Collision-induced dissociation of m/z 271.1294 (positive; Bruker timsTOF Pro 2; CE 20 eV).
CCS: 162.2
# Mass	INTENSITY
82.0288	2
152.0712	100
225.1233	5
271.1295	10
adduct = [M+H]+
neutral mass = 270.1216
formula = C12H18N2O5
fragments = 225.1233 C11H17N2O3+; 152.0712 C8H10NO2+
smiles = Cc1noc(C(C)C)c1C(=O)NCC(C)(O)C(=O)O
